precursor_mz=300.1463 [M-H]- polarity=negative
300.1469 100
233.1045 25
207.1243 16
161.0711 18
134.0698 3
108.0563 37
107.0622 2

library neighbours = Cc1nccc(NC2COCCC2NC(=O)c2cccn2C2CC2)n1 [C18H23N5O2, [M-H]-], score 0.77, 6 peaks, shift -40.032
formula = C15H19N5O2
smiles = c1cnc(C)nc1NC1COCCC1NC(=O)c1ccc[nH]1
instrument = Bruker timsTOF Pro 2
collision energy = 20/40/60 eV combined
ccs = 176.4
